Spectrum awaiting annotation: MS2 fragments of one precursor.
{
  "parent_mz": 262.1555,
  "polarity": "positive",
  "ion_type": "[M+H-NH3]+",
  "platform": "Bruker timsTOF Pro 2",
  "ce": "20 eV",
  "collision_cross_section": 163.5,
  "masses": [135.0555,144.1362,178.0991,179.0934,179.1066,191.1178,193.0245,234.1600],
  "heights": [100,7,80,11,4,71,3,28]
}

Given [M+H-NH3]+, one obtains M = 262.1555 + 16.0193 = 278.1748 Da.
Formula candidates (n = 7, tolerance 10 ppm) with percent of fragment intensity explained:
C14H22N4O2 +1.8 ppm, 97%
C11H23FN4O3 -2.3 ppm, 36%
C12H27N2O3P -4.2 ppm, 92%
C13H27ClN2O2 -4.8 ppm, 92%
C9H23ClN8 +4.9 ppm, 90%
Most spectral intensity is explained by C14H22N4O2; it sits at +1.8 ppm with RDBE 6.
Annotated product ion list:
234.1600 C13H20N3O+, loss of carbon monoxide (CO)
191.1178 C11H15N2O+, loss of C3H5NO
178.0991 C9H12N3O+, loss of C5H8O
135.0555 C7H7N2O+, loss of C7H13NO
Thus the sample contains 2-[(1-tert-butyl-3-cyclopropyl-1H-pyrazol-5-yl)formamido]propanamide (C14H22N4O2), drawn as CC(NC(=O)c1cc(C2CC2)nn1C(C)(C)C)C(N)=O.
